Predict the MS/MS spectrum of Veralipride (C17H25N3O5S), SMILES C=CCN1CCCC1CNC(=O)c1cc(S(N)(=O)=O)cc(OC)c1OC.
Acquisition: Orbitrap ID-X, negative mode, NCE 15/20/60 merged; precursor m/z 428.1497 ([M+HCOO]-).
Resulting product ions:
[
382.143 / 100% C17H24N3O5S-
288.134 / 5%
186.023 / 14% C7H8NO3S-
170.999 / 26% C6H5NO3S-
156.012 / 2% C6H6NO2S-
122.061 / 10% C7H8NO-
107.037 / 24% C6H5NO-
79.981 / 18% H2NO2S-
61.970 / 2% NOS-
]
